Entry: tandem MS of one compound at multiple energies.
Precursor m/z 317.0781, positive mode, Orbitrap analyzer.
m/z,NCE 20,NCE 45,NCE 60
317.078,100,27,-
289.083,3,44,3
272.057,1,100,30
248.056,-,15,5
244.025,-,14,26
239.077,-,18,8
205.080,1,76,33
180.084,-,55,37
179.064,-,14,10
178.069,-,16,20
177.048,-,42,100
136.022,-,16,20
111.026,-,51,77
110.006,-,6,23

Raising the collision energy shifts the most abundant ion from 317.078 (C16H17N2OS2+) to 177.048 (C9H9N2S+).
Adduct	[M+H]+
Fragments	289.083 C15H17N2S2+; 272.057 C15H14NS2+; 248.056 C13H14NS2+; 244.025 C13H10NS2+; 205.080 C11H13N2S+; 180.084 C10H14NS+; 179.064 C9H11N2S+; 178.069 C10H12NS+
Formula	C16H16N2OS2
Smiles	C1CCc2sc3c(c2C1)C(c1cccs1)=NC(C)C(=O)N3
Name	12-methyl-14-(thiophen-2-yl)-8-thia-10,13-diazatricyclo[7.5.0.0,2,7]tetradeca-1(9),2(7),13-trien-11-one
